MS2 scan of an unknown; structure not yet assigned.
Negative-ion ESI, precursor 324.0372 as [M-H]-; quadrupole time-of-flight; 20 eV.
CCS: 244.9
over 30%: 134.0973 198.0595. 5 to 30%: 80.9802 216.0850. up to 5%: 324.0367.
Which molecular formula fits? C14H15NO4S2. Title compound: 5-[(3,5-dimethylphenyl)(methyl)sulfamoyl]thiophene-3-carboxylic acid. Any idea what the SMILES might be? Cc1cc(C)cc(N(C)S(=O)(=O)c2cc(C(=O)O)cs2)c1.
